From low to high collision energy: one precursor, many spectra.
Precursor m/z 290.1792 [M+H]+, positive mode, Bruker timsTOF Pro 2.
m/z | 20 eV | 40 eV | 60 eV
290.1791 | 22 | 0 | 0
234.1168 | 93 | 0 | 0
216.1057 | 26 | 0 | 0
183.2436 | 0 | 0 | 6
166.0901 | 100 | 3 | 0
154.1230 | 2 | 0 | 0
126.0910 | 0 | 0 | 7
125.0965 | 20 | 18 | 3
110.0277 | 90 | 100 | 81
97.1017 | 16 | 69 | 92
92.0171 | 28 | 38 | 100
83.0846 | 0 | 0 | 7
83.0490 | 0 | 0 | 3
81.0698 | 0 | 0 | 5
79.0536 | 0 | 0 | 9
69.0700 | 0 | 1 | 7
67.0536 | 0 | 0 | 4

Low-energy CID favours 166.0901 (C6H16NO2S+), whereas high-energy CID favours 92.0171 (C2H6NOS+).
{"fragments": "234.1168 C10H20NO3S+; 216.1057 C10H18NO2S+; 166.0901 C6H16NO2S+; 125.0965 C8H13O+; 110.0277 C2H8NO2S+; 97.1017 C7H13+; 92.0171 C2H6NOS+", "formula": "C14H27NO3S", "smiles": "CC(C)(C)S(=O)(=O)CCNC(=O)CC1CCCCC1"}
